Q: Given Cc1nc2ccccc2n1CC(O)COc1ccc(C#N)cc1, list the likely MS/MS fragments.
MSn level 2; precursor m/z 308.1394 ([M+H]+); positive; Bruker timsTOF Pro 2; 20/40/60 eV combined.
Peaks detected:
tall (>30%): 131.061 133.076 146.084 308.140
medium (5-30%): 92.050 132.068 145.077 173.108
Ion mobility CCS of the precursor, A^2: 179.5
